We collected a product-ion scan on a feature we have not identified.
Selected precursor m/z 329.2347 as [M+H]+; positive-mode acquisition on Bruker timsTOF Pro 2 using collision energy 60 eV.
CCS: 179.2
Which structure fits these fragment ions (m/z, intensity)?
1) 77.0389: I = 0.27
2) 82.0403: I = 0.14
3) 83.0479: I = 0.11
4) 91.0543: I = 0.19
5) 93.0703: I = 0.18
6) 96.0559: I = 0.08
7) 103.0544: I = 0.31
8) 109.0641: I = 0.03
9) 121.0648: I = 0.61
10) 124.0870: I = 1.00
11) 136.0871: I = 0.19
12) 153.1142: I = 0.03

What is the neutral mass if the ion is [M+H]+? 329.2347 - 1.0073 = 328.2274 Da.
13 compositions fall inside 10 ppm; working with C19H28N4O (+3.4 ppm; RDBE 8).
The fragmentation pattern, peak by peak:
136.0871 C7H10N3+, loss of C12H19NO
124.0870 C6H10N3+, loss of C13H19NO
121.0648 C8H9O+, loss of C11H20N4
103.0544 C8H7+, loss of C11H22N4O
93.0703 C7H9+, loss of C12H20N4O
91.0543 C7H7+, loss of C12H22N4O; benzyl/tropylium
77.0389 C6H5+, loss of C13H24N4O; phenyl
Spectrum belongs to {1-[4-(tert-butoxy)phenyl]ethyl}({5H,6H,7H,8H-[1,2,4]triazolo[4,3-a]pyridin-3-yl}methyl)amine (C19H28N4O); structure given as CC(NCc1nnc2n1CCCC2)c1ccc(OC(C)(C)C)cc1.
